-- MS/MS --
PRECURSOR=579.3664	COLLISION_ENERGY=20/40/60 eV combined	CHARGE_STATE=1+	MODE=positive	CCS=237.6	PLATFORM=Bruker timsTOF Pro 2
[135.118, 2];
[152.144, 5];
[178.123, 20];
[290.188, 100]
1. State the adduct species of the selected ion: [2M+H]+
2. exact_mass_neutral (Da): 289.1790
3. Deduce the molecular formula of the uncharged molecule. C16H23N3O2
4. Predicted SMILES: Cc1cc(CNC(=O)N2CC3C4CCC(CC4)C3C2)on1
